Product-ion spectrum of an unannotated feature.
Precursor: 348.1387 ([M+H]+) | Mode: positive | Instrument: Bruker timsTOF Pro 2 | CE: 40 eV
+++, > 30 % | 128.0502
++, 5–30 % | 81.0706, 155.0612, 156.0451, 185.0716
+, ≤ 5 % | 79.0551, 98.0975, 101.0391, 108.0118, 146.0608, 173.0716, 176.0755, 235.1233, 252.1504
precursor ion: C17H22N3O3S+
formula: C17H21N3O3S
groups: amide, sulfonamide, benzene ring, pyridine
smiles: CS(=O)(=O)NC1CCCC1CNC(=O)c1nccc2ccccc12
name: N-[(2-methanesulfonamidocyclopentyl)methyl]isoquinoline-1-carboxamide
